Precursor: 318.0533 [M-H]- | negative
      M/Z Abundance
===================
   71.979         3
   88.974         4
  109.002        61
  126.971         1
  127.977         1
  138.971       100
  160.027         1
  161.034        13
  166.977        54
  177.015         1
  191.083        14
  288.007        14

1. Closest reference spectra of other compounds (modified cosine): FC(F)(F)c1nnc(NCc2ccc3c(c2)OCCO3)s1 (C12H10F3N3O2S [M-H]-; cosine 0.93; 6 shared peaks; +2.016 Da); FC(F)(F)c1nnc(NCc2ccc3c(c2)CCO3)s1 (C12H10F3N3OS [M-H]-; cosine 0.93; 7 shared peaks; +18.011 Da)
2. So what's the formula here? C12H12F3N3O2S
3. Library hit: N-[(2,3-dimethoxyphenyl)methyl]-5-(trifluoromethyl)-1,3,4-thiadiazol-2-amine
4. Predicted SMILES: COc1cccc(CNc2nnc(C(F)(F)F)s2)c1OC
5. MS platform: Bruker timsTOF Pro 2
6. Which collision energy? 40 eV
7. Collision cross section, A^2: 168.9
